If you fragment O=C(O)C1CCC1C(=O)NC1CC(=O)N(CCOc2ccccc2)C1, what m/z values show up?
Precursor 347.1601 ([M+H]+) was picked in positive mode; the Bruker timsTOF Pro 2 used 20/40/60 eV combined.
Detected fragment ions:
>30% at m/z 82.0651 [C5H8N+]	110.0605 [C6H8NO+]	204.1026 [C12H14NO2+].
5-30% at m/z 127.0872 [C6H11N2O+]	221.1290 [C12H17N2O2+]	253.1187 [C12H17N2O4+]	329.1499 [C18H21N2O4+]	347.1608 [C18H23N2O5+].
Collision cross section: 184.5
